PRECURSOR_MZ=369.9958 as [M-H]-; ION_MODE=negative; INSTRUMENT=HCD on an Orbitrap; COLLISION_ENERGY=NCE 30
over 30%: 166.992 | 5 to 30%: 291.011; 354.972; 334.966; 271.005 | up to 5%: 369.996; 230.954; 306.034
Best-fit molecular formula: C13H7F6NO3S. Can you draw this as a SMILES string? COc1ccc(NS(=O)(=O)c2c(F)c(F)c(F)c(F)c2F)cc1F. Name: Batabulin.
